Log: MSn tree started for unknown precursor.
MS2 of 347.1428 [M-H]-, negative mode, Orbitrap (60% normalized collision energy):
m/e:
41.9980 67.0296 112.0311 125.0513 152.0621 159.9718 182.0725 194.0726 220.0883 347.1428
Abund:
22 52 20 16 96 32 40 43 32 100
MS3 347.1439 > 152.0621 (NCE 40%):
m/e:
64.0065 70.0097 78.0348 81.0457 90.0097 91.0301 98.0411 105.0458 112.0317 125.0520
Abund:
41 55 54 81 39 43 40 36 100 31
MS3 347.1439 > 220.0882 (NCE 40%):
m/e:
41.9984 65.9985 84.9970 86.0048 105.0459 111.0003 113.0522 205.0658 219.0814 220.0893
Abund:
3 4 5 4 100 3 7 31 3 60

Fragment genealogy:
C16H17F2N6O- -(C9H10FN3O)-> C7H7FN3-
{"formula": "C16H18F2N6O", "smiles": "CCc1nc(N2CC3CN(c4ncc(F)cn4)CC3C2)[nH]c(=O)c1F"}
